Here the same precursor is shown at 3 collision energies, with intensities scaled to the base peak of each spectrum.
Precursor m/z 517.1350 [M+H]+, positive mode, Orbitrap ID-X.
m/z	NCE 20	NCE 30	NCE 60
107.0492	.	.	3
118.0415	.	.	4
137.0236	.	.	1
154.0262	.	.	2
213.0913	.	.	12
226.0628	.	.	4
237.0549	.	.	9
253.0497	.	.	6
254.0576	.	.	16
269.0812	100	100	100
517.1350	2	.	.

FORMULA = C25H24O12
CLASS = Phenylpropanoids and polyketides > Isoflavonoids > Isoflavonoid O-glycosides
SMILES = COc1ccc(-c2coc3cc(OC4OC(COC(=O)CC(=O)O)C(O)C(O)C4O)ccc3c2=O)cc1
MAIN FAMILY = Fabaceae
